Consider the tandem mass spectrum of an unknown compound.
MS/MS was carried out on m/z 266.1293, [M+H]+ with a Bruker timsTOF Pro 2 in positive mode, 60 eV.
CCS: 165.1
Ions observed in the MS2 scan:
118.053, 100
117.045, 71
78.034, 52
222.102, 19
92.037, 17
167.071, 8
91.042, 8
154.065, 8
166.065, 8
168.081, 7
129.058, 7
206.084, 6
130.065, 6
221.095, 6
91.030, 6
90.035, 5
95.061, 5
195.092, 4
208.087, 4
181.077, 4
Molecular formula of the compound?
C16H15N3O
What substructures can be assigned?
amide, benzene ring, pyridine, imidazole
Common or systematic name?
N-(2-ethylphenyl)imidazo[1,2-a]pyridine-6-carboxamide
Enter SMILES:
CCc1ccccc1NC(=O)c1ccc2nccn2c1
